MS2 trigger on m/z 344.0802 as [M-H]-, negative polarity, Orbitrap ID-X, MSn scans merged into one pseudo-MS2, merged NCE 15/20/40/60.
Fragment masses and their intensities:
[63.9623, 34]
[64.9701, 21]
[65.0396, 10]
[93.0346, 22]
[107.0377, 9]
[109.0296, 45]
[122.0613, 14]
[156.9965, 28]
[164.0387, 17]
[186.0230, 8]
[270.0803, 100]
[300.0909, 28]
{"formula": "C14H19NO7S", "smiles": "COc1cc(S(=O)(=O)NC2CCCOC2)cc(C(=O)O)c1OC"}
